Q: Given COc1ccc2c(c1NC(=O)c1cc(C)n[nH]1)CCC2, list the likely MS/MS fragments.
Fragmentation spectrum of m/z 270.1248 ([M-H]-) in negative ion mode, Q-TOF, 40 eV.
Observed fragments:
mz,intensity,formula
97.040,279,C4H5N2O-
147.068,999,C9H9NO-
197.047,117,
223.077,125,
238.099,745,C14H12N3O-
Collision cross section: 178.6
